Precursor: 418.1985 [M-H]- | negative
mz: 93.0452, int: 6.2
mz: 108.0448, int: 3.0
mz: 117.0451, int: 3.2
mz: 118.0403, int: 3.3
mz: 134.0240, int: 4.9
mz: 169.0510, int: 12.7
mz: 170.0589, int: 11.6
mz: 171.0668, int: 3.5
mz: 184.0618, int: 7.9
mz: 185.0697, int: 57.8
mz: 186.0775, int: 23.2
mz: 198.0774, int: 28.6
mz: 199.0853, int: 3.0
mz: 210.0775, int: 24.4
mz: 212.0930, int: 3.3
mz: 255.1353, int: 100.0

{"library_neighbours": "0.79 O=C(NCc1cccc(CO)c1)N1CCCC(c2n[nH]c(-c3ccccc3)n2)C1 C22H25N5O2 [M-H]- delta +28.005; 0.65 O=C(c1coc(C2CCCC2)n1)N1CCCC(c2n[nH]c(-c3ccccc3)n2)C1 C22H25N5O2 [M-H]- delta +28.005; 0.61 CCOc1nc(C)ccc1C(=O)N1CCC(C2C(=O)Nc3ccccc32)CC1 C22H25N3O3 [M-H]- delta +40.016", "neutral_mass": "419.2070", "formula": "C22H25N7O2", "fragments": "255.1353 C13H15N6-, 210.0775 C11H8N5-, 198.0774 C10H8N5-, 186.0775 C9H8N5-, 185.0697 C9H7N5-", "smiles": "c1cc(N2CCN(C(=O)Nc3ccccc3OCC)CC2)nnc1Nc1cccnc1", "instrument": "Orbitrap ID-X", "collision_energy": "60% (normalized)"}
